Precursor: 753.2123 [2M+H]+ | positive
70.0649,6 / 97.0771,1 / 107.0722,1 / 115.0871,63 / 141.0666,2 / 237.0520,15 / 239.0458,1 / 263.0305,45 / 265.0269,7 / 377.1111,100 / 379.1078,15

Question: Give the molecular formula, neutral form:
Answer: C17H20N4O2S2
Question: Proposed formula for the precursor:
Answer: C34H41N8O4S4+
Question: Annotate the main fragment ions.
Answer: 115.0871 C5H11N2O+; 70.0649 C4H8N+
Question: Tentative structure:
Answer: Cc1csc(Sc2ccc(NC(=O)NC3CCCNC3=O)c(C)c2)n1
Question: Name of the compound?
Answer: 3-{2-methyl-4-[(4-methyl-1,3-thiazol-2-yl)sulfanyl]phenyl}-1-(2-oxopiperidin-3-yl)urea
Question: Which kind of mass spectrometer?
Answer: Bruker timsTOF Pro 2
Question: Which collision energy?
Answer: stepped 20/40/60 eV
Question: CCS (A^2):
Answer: 260.8
